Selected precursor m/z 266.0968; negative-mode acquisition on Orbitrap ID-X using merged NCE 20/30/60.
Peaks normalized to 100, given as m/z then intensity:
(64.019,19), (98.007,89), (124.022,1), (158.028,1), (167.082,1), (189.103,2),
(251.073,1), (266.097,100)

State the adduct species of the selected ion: [M-H]-
Molecular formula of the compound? C12H17N3O2S
Formula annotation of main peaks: 98.007 C4H4NS-; 64.019 C4H2N-
Best-matching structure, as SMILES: Cc1cnc(C(C)NC(=O)C2CCCC(=O)N2)s1
